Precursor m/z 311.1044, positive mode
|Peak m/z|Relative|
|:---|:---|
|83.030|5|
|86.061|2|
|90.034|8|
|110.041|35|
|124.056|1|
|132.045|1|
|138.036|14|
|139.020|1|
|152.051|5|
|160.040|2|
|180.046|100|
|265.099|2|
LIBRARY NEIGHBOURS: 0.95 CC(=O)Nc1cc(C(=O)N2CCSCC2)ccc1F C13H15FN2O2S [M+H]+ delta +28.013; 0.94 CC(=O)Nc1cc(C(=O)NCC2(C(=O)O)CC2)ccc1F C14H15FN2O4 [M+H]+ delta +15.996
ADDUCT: [M+H]+
FORMULA: C14H15FN2O5
FRAGMENTS: 180.046 C9H7FNO2+, 152.051 C8H7FNO+, 138.036 C7H5FNO+, 110.041 C6H5FN+
RDBE: 8
SMILES: CC(=O)Nc1cc(C(=O)N2CCOCC2C(=O)O)ccc1F
INSTRUMENT: Bruker timsTOF Pro 2
COLLISION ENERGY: 20/40/60 eV combined
CCS: 168.0
